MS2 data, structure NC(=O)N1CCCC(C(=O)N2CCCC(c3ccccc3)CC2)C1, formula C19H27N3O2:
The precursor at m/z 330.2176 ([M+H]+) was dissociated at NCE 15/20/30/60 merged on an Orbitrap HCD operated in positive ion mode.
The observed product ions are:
- s (over 30%): 313.1914 [C19H25N2O2+]; 330.2180 [C19H28N3O2+]; 91.0541 [C7H7+]
- m (5 to 30%): 117.0698 [C9H9+]; 105.0698 [C8H9+]; 202.1225 [C13H16NO+]; 131.0855 [C10H11+]; 84.0807 [C5H10N+]
